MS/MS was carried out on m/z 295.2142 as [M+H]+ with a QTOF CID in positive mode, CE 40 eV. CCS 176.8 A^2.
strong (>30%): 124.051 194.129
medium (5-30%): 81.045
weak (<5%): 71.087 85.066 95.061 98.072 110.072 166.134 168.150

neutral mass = 294.2056
precursor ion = C15H27N4O2+
fragments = 194.129 C10H16N3O+; 168.150 C9H18N3+; 124.051 C5H6N3O+; 98.072 C4H8N3+; 81.045 C4H5N2+
formula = C15H26N4O2
rdbe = 5
groups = urea; pyrazole
smiles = Cc1c(NC(=O)NC2(C)CCOC2)cnn1CCC(C)C
